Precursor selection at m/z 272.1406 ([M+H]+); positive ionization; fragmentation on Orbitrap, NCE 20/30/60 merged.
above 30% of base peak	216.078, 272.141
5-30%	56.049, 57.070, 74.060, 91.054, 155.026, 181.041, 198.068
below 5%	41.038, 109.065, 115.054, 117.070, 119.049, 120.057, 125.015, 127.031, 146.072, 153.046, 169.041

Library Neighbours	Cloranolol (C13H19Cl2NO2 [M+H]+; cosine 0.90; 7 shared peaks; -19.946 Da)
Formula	C14H22ClNO2
Class	Benzenoids / Phenol ethers
Groups	alcohol, secondary amine, benzene ring, aryl chloride
Name	Bupranolol
Smiles	Cc1ccc(Cl)c(OCC(O)CNC(C)(C)C)c1
